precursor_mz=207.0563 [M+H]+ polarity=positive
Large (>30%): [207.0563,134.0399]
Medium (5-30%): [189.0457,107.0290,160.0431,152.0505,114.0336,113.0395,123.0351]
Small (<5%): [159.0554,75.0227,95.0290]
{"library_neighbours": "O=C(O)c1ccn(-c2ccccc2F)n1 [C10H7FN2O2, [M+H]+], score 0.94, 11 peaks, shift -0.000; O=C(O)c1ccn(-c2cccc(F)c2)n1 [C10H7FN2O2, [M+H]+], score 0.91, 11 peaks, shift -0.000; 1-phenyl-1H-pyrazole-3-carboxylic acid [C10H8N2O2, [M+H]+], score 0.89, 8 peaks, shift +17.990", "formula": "C10H7FN2O2", "fragments": "189.0457 C10H6FN2O+, 160.0431 C9H5FN2+, 159.0554 C9H7N2O+, 75.0227 C6H3+", "smiles": "O=C(O)c1ccn(-c2ccc(F)cc2)n1", "instrument": "Orbitrap ID-X", "collision_energy": "merged NCE 20/60"}
